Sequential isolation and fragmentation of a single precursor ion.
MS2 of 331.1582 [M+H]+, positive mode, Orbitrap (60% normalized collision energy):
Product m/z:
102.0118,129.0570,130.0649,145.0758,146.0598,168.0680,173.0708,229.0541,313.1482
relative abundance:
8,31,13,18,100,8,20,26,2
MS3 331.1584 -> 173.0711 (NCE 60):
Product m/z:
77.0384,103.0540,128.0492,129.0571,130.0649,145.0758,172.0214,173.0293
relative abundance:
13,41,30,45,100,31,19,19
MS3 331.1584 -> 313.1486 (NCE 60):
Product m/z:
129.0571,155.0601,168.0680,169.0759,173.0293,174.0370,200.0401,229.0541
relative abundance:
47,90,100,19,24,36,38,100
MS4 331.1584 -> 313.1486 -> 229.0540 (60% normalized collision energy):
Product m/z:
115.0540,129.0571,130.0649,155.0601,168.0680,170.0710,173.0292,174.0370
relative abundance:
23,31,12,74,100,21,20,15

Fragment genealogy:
C17H23N4OS+ -(H2O)-> C17H21N4S+ -(C6H12)-> C11H9N4S+
Formula: C17H22N4OS
Smiles: CCCCCCSc1nnc2c(n1)OC(C)Nc1ccccc1-2
